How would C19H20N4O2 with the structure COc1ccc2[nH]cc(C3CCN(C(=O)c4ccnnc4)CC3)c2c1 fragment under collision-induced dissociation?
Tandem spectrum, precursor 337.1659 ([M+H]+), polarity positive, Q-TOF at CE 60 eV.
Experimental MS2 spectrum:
**above 30% of base peak** 81.045 [C4H5N2+]	82.029 [C4H4NO+]	107.024 [C5H3N2O+]	109.040 [C5H5N2O+]	154.065 [C11H8N+]	159.068	160.075 [C10H10NO+]	173.084	174.091 [C11H12NO+]
**5-30%** 130.065 [C9H8N+]	133.053	143.072 [C10H9N+]
